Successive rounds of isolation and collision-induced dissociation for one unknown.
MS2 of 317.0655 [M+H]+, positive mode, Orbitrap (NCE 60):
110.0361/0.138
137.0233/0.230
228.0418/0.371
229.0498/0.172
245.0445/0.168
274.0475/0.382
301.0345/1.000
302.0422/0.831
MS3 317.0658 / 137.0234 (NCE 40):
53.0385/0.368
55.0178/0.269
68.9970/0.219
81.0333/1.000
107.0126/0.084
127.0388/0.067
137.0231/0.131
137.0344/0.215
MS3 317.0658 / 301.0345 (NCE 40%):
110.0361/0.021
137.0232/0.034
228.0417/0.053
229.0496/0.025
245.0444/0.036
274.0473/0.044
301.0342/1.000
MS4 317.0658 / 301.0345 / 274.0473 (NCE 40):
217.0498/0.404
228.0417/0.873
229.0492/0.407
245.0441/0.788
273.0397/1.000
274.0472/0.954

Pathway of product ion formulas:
C16H13O7+, minus CH4 gives C15H9O7+
Which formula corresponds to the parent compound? C16H12O7. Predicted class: Flavonoids. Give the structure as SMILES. COc1cc(O)cc2oc(-c3ccc(O)c(O)c3)c(O)c(=O)c12. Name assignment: Azaleatin. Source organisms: Rhododendron luteum, Rhododendron dauricum and 54 more.
